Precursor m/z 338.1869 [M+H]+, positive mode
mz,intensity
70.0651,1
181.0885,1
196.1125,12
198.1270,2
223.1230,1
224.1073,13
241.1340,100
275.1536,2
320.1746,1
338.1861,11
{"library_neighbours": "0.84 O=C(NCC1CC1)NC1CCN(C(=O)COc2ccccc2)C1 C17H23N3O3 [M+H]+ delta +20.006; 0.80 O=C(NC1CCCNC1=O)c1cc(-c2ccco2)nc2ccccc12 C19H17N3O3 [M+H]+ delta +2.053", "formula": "C20H23N3O2", "fragments": "241.1340 C15H17N2O+, 224.1073 C15H14NO+, 196.1125 C14H14N+", "smiles": "c12cc(C)ccc1nc1c(c2C(=O)NC2CCCNC2=O)CCCC1", "instrument": "Bruker timsTOF Pro 2", "collision_energy": "40 eV", "ccs": "184.4"}
